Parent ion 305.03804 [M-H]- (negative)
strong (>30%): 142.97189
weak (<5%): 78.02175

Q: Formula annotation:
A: C12H11ClN6S
Q: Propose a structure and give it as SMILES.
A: Clc1ccc(SCCNc2ccc3nnnn3n2)cc1
Q: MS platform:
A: Orbitrap ID-X
Q: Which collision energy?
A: NCE 30%
